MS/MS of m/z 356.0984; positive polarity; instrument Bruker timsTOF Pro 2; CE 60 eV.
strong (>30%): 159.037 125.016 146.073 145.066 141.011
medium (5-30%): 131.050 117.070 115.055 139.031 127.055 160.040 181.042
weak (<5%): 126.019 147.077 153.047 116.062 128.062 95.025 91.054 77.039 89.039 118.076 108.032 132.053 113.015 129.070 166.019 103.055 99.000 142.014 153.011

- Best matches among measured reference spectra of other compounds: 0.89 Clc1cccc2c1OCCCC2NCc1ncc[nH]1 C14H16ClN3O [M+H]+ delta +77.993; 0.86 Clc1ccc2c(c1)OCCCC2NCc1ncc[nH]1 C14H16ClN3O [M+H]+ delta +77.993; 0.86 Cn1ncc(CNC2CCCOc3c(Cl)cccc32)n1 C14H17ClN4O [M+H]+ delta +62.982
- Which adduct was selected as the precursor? [M+H]+
- Candidate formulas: C14H21ClF2NO3P (-1.2 ppm), C16H16ClF2N3O2 (+3.4 ppm), C14H10FN9O2 (-8.5 ppm); 102 CHNOPSFCl formulas within 10 ppm
- Identify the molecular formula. C16H16ClF2N3O2
- Product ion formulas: 141.011 C7H6ClO+; 139.031 C8H8Cl+; 127.055 C10H7+; 117.070 C9H9+; 115.055 C9H7+
- Molecule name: N-(8-chloro-2,3,4,5-tetrahydro-1-benzoxepin-5-yl)-1-(2,2-difluoroethyl)-1H-pyrazole-3-carboxamide
- Connectivity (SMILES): O=C(NC1CCCOc2cc(Cl)ccc21)c1ccn(CC(F)F)n1
